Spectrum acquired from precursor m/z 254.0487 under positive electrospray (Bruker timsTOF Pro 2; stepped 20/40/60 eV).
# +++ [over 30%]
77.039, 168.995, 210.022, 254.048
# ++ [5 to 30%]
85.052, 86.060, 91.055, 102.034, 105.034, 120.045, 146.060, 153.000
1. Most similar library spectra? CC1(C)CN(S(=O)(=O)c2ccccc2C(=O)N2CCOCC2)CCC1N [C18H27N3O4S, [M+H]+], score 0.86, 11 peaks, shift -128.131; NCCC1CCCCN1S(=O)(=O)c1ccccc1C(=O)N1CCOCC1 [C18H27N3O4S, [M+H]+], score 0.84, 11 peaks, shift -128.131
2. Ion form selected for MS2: [M+H-H2O]+
3. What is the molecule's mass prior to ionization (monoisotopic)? 271.0514
4. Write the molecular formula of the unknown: C11H13NO5S
5. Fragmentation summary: 210.022 C9H8NO3S+; 168.995 C7H5O3S+; 77.039 C6H5+
6. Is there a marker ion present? 105.034 = benzoyl; 77.039 = phenyl
7. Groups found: carboxylic acid; sulfonamide; benzene ring; morpholine
8. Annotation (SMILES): O=C(O)c1ccccc1S(=O)(=O)N1CCOCC1
